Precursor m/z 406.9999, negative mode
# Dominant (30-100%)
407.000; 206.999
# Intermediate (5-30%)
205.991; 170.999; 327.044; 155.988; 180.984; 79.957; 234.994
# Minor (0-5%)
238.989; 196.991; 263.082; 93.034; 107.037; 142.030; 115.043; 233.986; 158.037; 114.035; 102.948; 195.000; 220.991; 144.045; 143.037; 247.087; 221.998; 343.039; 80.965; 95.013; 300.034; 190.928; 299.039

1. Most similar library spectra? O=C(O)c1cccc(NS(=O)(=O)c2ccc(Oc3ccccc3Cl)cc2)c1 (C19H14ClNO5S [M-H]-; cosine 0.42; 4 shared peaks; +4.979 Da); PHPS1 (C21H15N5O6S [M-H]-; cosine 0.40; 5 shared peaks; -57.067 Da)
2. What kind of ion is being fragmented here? [M-H]-
3. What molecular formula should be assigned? C16H12N2O7S2
4. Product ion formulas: 327.044 C16H11N2O4S-, 155.988 C6H4O3S-, 79.957 O3S-
5. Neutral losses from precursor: O3S (sulfur trioxide) to 327.044
6. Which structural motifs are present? phenol, sulfonic acid, benzene ring
7. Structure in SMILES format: O=S(=O)(O)c1ccc(N=Nc2c(O)ccc3cc(S(=O)(=O)O)ccc23)cc1
8. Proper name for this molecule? Food Yellow 3 free acid
9. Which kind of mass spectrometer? Orbitrap ID-X
10. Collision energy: merged NCE 20/45/60
